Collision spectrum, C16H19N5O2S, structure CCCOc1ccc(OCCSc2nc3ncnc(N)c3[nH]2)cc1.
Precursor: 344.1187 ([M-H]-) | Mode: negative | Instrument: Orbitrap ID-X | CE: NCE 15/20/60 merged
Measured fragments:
≤ 5 %:
65.0138
5–30 %:
134.0461, 166.0179, 344.1164
> 30 %:
108.0207, 151.0752, 192.0333
